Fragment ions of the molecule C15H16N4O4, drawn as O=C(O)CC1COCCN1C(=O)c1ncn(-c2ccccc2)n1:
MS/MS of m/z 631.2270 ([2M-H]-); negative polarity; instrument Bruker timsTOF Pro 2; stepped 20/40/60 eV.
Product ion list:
144.0568:330[C8H6N3-] 271.1197:160[C14H15N4O2-] 315.1094:999[C15H15N4O4-]
Collision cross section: 237.6
